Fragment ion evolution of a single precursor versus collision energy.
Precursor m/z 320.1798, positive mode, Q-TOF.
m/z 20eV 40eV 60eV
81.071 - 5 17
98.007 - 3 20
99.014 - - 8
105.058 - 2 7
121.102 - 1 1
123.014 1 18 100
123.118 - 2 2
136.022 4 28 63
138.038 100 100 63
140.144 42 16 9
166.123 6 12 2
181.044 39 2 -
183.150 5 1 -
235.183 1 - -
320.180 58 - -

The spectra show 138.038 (C7H8NS+) as the strongest signal at low energy, with 123.014 (C6H5NS+) taking its place at high energy.
How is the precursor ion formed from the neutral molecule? [M+H]+
Label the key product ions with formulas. 181.044 C8H9N2OS+; 166.123 C10H16NO+; 140.144 C9H18N+; 138.038 C7H8NS+; 136.022 C7H6NS+; 123.014 C6H5NS+; 98.007 C4H4NS+; 81.071 C6H9+
Determine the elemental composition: C17H25N3OS
Structure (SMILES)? O=C(NC(c1nccs1)C1CC1)N1CCC2(CCCCC2)C1
